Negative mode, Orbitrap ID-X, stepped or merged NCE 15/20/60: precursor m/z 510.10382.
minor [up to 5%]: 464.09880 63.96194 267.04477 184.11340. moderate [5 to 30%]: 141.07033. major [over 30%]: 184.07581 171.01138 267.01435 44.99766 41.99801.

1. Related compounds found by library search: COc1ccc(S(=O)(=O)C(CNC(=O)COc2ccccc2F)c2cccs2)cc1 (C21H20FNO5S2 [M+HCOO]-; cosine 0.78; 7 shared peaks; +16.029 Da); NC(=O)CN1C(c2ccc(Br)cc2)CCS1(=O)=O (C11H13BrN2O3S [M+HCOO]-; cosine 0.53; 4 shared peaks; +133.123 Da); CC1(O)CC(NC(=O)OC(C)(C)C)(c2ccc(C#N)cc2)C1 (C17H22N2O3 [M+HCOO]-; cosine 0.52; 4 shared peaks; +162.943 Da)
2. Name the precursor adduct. [M+HCOO]-
3. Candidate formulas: C16H29ClFNO7S2 (-0.4 ppm), C26H22ClFNO2P (-1.0 ppm), C25H23NO4S2 (-2.7 ppm), C10H25Cl2F3N7O4P (+4.6 ppm); 169 CHNOPSFCl formulas within 5 ppm
4. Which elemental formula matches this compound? C25H23NO4S2
5. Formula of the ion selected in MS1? C26H24NO6S2-
6. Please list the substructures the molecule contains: amide, sulfone, methoxy, benzene ring, thiophene
7. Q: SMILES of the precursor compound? N(CC(c1cccs1)S(=O)(=O)c1ccc(OC)cc1)C(=O)Cc1cccc2ccccc12
